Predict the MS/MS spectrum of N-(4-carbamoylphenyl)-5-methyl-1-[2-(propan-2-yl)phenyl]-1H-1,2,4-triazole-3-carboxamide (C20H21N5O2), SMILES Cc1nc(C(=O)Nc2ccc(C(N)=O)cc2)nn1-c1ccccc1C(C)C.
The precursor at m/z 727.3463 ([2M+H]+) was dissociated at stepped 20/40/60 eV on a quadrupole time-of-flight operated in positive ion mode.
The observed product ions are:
M/Z | Intensity [%] | Annotation
120.045 | 7 | C7H6NO+
228.114 | 34 | C13H14N3O+
246.124 | 9 | 
364.177 | 100 | C20H22N5O2+
